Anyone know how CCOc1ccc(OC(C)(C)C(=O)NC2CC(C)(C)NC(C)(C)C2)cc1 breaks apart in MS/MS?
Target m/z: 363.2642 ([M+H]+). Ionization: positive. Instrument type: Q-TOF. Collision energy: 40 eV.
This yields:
81.071 114 C6H9+
84.082 297 C5H10N+
95.087 44 C7H11+
123.081 58 C8H11O+
123.118 455 C9H15+
124.113 58 C8H14N+
125.121 79 C8H15N+
138.092 47
140.144 78 C9H18N+
151.076 155 C9H11O2+
153.115 388 C9H15NO+
179.108 999 C11H15O2+
209.179 212 C13H23NO+
226.205 332 C13H26N2O+
